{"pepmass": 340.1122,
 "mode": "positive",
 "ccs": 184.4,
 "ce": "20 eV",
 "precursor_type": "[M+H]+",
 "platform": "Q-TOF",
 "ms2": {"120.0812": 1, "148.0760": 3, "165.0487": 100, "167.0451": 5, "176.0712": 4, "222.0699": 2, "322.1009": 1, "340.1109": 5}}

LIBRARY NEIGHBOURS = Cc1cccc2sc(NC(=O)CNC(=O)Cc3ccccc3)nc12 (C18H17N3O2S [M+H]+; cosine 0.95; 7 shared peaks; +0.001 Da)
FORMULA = C18H17N3O2S
PRECURSOR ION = C18H18N3O2S+
SMILES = Cc1ccc2nc(NC(=O)CNC(=O)Cc3ccccc3)sc2c1
NAME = N-{[(6-methyl-1,3-benzothiazol-2-yl)carbamoyl]methyl}-2-phenylacetamide
